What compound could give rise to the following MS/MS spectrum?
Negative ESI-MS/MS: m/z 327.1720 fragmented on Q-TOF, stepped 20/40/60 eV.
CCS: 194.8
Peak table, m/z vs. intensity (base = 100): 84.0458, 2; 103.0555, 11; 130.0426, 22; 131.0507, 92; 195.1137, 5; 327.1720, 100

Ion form [M-H]-; neutral M computed as 327.1720 + 1.0073 = 328.1793.
Candidates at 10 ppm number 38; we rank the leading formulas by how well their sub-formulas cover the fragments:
C16H25FN2O4 -1.7 ppm, 100%
C19H24N2O3 +1.8 ppm, 100%
C14H25ClN6O +4.4 ppm, 100%
C13H25N6O2P +4.9 ppm, 100%
Parsimony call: C19H24N2O3 (+1.8 ppm, RDBE 9) beats C16H25FN2O4, which covers the fragments equally but needs more heteroatom kinds.
Annotated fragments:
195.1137 C10H15N2O2-, loss of C9H8O
131.0507 C9H7O-, loss of C10H16N2O2
130.0426 C9H6O-, loss of C10H17N2O2
103.0555 C8H7-, loss of C11H16N2O3
Observed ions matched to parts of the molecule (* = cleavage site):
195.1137 *NC(=O)C1CCN(C(=O)C2CC2)CC1
131.0507 *C1CCc2c(O)cccc21
Formula C19H24N2O3 - structure O=C(NC1CCc2c(O)cccc21)C1CCN(C(=O)C2CC2)CC1.
